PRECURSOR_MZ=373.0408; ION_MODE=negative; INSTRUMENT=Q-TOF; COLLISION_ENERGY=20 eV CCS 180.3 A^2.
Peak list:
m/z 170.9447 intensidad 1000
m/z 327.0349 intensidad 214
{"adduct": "[M+HCOO]-", "formula": "C13H17BrN2O3", "fragments": "327.0349 C13H16BrN2O3-; 170.9447 C6H4BrO-", "smiles": "C(CC(=O)NCCNC(C)=O)Oc1cccc(Br)c1"}
